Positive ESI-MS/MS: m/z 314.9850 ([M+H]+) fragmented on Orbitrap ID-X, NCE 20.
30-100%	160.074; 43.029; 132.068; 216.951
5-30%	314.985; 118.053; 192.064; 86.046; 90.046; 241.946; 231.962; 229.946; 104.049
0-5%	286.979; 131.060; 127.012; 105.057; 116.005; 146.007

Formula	C8H7IN6
Smiles	Nc1nnnn1N=Cc1cccc(I)c1
Name	N-(5-amino-1H-tetraazol-1-yl)-N-(3-iodobenzylidene)amine
